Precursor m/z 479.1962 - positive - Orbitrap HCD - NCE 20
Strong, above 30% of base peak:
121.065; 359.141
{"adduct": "[M+H]+", "candidate_formulas": "C30H26N2O4 (-0.7 ppm), C30H32ClFS (-1.7 ppm), C28H31O5P (-4.2 ppm); 138 CHNOPSFCl formulas within 5 ppm", "formula": "C30H26N2O4", "class": "Benzenoids > Anthracenes > Anthraquinones", "smiles": "O=C1c2ccccc2C(=O)c2c(NCCc3ccc(O)cc3)ccc(NCCc3ccc(O)cc3)c21"}
